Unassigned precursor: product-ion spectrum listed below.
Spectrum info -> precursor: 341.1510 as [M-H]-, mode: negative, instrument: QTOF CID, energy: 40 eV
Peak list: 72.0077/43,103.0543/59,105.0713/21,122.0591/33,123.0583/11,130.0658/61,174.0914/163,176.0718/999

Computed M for [M-H]-: 341.1510 + 1.0073 = 342.1583
Exam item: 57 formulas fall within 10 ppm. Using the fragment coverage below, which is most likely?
C19H22N2O4 +0.9 ppm, 100%
C12H22N8O2S -1.1 ppm, 100%
C16H23FN2O5 -2.4 ppm, 100%
C14H23ClN6O2 +3.4 ppm, 100%
Rather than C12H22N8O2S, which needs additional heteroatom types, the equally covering C19H22N2O4 is selected (+0.9 ppm, RDBE 10).
So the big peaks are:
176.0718 C10H10NO2-, loss of C9H11NO2
174.0914 C11H12NO-, loss of C8H9NO3
130.0658 C9H8N-, loss of C10H13NO4
103.0543 C8H7-, loss of C11H14N2O4
72.0077 C2H2NO2-, loss of C17H19NO2
Fragment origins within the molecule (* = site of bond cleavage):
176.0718 *N1Cc2ccccc2CC1C(=O)O
174.0914 *CC(=O)N1Cc2ccccc2CC1*
130.0658 *C1Cc2ccccc2CN1*
103.0543 *Cc1ccccc1C*
Pretty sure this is 2-[3-(3,5-dimethyl-1,2-oxazol-4-yl)butanoyl]-1,2,3,4-tetrahydroisoquinoline-3-carboxylic acid, C19H22N2O4, SMILES c1ccc2c(c1)CC(C(=O)O)N(C(=O)CC(C)c1c(C)noc1C)C2.
